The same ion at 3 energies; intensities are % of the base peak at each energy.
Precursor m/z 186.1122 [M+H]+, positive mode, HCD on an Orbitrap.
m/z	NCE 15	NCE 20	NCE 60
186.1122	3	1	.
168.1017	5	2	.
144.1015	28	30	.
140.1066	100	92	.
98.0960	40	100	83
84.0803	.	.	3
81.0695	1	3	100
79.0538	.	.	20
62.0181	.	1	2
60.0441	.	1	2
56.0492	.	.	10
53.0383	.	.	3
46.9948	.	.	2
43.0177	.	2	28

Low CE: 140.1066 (C8H14NO+) most intense. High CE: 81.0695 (C6H9+) most intense.
1. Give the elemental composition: C9H15NO3
2. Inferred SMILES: CC(=O)NC(C(=O)O)C1CCCC1
3. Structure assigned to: 2-acetamido-2-cyclopentylacetic acid
